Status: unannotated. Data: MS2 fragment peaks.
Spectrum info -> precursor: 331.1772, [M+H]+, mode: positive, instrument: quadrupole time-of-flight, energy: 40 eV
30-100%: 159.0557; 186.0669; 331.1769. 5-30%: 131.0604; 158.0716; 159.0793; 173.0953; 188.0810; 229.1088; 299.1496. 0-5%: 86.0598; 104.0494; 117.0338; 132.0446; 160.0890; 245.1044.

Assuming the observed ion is [M+H]+, M is 331.1772 - 1.0073 = 330.1699 Da.
We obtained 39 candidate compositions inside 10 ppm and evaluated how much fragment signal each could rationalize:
C9H24ClFN8O2 +1.3 ppm, 71%
C17H22N4O3 +2.2 ppm, 100%
C15H19FN8 -5.3 ppm, 95%
C17H22F4N2 -6.0 ppm, 92%
C14H23F5N2O -9.5 ppm, 64%
Peak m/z 299.1496 is consistent with C16H19N4O2+, a subformula of C17H22N4O3 but not of C15H19FN8.
Highest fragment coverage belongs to C17H22N4O3, which deviates by +2.2 ppm and has RDBE 9.
Main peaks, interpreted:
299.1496 C16H19N4O2+, loss of methanol (CH4O)
245.1044 C12H13N4O2+, loss of C5H10O
229.1088 C12H13N4O+, loss of C5H10O2
188.0810 C10H10N3O+, loss of C7H13NO2
186.0669 C10H8N3O+, loss of C7H15NO2
158.0716 C9H8N3+, loss of C8H15NO3
117.0338 C8H5O+, loss of C9H18N4O2
104.0494 C7H6N+, loss of C10H17N3O3
86.0598 C4H8NO+, loss of C13H15N3O2
Spectrum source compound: n1cnn(-c2ccc(C(=O)N3CCOCC3CCOC)cc2C)c1, C17H22N4O3.
The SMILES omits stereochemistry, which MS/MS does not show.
